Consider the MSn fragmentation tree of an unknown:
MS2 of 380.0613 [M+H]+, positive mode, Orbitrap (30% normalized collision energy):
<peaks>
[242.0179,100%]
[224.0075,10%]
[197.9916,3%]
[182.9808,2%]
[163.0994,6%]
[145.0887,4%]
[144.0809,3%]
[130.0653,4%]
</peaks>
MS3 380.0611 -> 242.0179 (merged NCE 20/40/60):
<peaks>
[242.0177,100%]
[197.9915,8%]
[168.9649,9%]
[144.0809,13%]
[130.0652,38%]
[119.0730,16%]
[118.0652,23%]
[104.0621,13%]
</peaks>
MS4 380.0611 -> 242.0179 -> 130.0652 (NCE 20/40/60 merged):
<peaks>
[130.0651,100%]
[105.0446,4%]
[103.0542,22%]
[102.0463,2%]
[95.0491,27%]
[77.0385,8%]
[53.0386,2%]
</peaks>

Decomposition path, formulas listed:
C16H19BrN3O3+ -(C6H6N2O2)-> C10H13BrNO+ -(CH5BrO)-> C9H8N+
{"formula": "C16H18BrN3O3", "smiles": "O1CCN(C(=O)NCc2cc(C)no2)CC1c1ccccc1Br"}
